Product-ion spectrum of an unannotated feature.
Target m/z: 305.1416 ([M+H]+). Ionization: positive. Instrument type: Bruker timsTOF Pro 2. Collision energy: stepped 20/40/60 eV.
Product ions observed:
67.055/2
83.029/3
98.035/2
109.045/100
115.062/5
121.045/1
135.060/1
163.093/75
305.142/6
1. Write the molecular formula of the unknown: C15H17FN4O2
2. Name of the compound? 1-(4-fluorophenyl)-N-[(5-oxo-4,5-dihydro-1H-1,2,4-triazol-3-yl)methyl]cyclopentane-1-carboxamide
3. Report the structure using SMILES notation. O=C(NCc1n[nH]c(=O)[nH]1)C1(c2ccc(F)cc2)CCCC1
